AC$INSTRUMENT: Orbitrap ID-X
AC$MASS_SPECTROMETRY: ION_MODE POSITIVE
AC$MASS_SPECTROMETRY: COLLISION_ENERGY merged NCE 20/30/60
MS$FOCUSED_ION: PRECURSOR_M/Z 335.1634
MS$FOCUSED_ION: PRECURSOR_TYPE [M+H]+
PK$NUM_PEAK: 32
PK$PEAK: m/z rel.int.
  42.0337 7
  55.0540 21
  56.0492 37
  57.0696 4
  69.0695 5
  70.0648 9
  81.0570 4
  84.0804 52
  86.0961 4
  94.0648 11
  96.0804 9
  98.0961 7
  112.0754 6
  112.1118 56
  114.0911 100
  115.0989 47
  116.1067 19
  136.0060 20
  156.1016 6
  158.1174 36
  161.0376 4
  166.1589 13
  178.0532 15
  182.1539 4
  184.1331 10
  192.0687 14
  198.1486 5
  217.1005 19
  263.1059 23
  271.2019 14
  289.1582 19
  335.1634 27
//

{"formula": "C14H26N2O5S", "fragments": "263.1059 C10H19N2O4S+, 158.1174 C8H16NO2+, 115.0989 C6H13NO+, 114.0911 C6H12NO+, 112.1118 C7H14N+, 84.0804 C5H10N+, 56.0492 C3H6N+, 55.0540 C4H7+", "groups": "carboxylic acid, sulfonamide, piperidine, morpholine", "smiles": "CC1(C)CCN(S(=O)(=O)N2CCOC(C)(C)C2)C(C(=O)O)C1"}
